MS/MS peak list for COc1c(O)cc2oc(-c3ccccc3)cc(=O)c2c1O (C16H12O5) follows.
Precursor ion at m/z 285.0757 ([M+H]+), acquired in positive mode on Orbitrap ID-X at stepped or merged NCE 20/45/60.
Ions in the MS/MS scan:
 Product m/z    intensity   Annotation
======================================
     68.9971           57
     84.0206           40
    105.0334           65
    107.0491           28
    112.0155           72
    140.0105          147
    168.0054          250
    242.0577           57    C14H10O4+
    270.0526         1000    C15H10O5+
    285.0760          767    C16H13O5+
